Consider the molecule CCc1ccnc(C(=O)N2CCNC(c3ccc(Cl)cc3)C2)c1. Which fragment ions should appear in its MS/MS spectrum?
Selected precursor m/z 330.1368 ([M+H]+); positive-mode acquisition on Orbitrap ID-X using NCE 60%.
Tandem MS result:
45.034 5
79.054 6 C6H7+
124.076 100
130.065 5 C9H8N+
133.076 64 C8H9N2+
145.089 4 C10H11N+
152.071 6
177.102 15 C10H13N2O+
